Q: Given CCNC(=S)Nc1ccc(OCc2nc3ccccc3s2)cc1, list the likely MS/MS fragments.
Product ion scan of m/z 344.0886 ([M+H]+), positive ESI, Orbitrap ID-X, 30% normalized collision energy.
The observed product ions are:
- major (>30%): 108.0442 [C6H6NO+], 148.0214 [C8H6NS+], 149.0292 [C8H7NS+], 150.0370 [C8H8NS+], 257.0742 [C14H13N2OS+], 299.0306 [C15H11N2OS2+]
- moderate (5-30%): 46.0651 [C2H8N+], 88.0214 [C3H6NS+], 109.0521 [C6H7NO+], 126.0132, 163.0865, 182.0092, 195.0586 [C9H11N2OS+], 237.0150, 310.1008, 344.0879 [C17H18N3OS2+]
